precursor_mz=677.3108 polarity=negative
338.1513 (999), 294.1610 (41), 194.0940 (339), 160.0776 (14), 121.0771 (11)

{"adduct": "[2M-H]-", "formula": "C19H21N3O3", "smiles": "Cn1cncc1C1CN(C(=O)C2CCc3ccccc32)CC1C(=O)O", "instrument": "Bruker timsTOF Pro 2", "collision_energy": "40 eV", "ccs": "257.8"}
